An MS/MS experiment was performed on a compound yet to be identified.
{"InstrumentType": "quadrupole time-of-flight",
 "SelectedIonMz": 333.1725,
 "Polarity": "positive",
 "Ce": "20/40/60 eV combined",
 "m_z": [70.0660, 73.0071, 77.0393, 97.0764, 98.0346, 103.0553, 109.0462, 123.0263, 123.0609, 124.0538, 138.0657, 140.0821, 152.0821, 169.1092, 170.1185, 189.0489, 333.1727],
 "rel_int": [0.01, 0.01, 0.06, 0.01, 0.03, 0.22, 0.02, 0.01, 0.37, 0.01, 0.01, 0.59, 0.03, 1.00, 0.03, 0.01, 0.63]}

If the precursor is [M+H]+, then M = 333.1725 - 1.0073 = 332.1652 Da.
Elemental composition C17H21FN4O2 (+1.1 ppm, RDBE 9), picked from 41 formulas within 10 ppm.
Going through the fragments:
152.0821 C7H10N3O+, loss of C10H12FNO
140.0821 C6H10N3O+, loss of C11H12FNO
123.0609 C8H8F+, loss of C9H14N4O2
98.0346 C3H4N3O+, loss of C14H18FNO
Which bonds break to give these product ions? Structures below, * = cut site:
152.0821 *CCCC(C*)c1nc(=O)[nH][nH]1
123.0609 *C(C)c1ccc(F)cc1
98.0346 *C(*)c1nc(=O)[nH][nH]1
Annotated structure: 5-{1-[3-(4-fluorophenyl)butanoyl]piperidin-3-yl}-2,3-dihydro-1H-1,2,4-triazol-3-one (C17H21FN4O2), CC(CC(=O)N1CCCC(c2nc(=O)[nH][nH]2)C1)c1ccc(F)cc1
